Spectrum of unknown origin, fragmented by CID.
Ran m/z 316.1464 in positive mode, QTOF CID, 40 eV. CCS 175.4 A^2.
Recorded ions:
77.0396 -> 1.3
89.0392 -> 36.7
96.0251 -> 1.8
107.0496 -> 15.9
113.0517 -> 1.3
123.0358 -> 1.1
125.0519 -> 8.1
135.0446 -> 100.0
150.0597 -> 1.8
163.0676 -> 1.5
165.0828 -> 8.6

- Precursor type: [M+H]+
- Exact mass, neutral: 315.1383
- Write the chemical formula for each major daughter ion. 165.0828 C9H10FN2+; 135.0446 C8H7O2+; 125.0519 C6H6FN2+; 107.0496 C7H7O+
- Which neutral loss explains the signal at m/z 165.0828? C8H9NO2
- Provide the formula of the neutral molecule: C17H18FN3O2
- What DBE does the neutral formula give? 10
- Present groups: amide, alcohol, aniline nitrogen, benzene ring, pyridine, pyrrolidine, aryl fluoride
- 2D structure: O=C(NC1CCN(c2ncccc2F)C1)c1cccc(CO)c1
